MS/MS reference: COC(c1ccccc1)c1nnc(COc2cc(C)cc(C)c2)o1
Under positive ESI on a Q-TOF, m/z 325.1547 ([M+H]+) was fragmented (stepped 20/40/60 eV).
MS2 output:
77.0384   15 [C6H5+] / 91.0542   18 [C7H7+] / 93.0697   3 [C7H9+] / 105.0333   6 [C7H5O+] /
121.0651   100 [C8H9O+] / 325.1542   4 [C19H21N2O3+]
